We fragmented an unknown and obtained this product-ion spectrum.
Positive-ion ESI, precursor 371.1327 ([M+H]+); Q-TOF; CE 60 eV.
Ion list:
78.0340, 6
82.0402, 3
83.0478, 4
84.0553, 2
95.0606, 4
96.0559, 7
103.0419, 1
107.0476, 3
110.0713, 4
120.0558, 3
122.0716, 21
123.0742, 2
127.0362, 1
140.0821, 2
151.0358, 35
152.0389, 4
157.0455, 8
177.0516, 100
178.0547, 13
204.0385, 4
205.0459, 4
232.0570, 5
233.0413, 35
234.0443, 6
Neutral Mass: 370.1241
Precursor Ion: C19H17F2N4O2+
Fragments: 233.0413 C13H7F2O2+, 232.0570 C13H8F2NO+, 205.0459 C12H7F2O+, 177.0516 C11H7F2+, 122.0716 C6H8N3+, 96.0559 C4H6N3+, 95.0606 C5H7N2+, 78.0340 C5H4N+
Formula: C19H16F2N4O2
Rdbe: 13
Groups: amide; benzene ring; aryl fluoride
Smiles: O=C(NC1CCc2ncnn2C1)c1ccc(Oc2ccc(F)c(F)c2)cc1
Name: 4-(3,4-difluorophenoxy)-N-{5H,6H,7H,8H-[1,2,4]triazolo[1,5-a]pyridin-6-yl}benzamide
